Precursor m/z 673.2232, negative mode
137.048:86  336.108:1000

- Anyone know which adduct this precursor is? [2M-H]-
- Proposed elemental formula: C15H14F3N5O
- Composition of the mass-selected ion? C30H27F6N10O2-
- Which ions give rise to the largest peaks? 336.108 C15H13F3N5O-
- Which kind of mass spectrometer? Bruker timsTOF Pro 2
- CE: 40 eV
- Collision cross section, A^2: 233.6
